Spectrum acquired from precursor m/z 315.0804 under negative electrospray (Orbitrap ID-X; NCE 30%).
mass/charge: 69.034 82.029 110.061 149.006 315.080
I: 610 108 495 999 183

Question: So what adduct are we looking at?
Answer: [M-H]-
Question: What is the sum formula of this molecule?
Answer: C16H16N2O3S
Question: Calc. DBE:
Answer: 10
Question: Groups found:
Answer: amide; furan; thiophene
Question: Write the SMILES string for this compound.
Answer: Cc1noc(C)c1CC(=O)NCc1cc(-c2ccco2)cs1
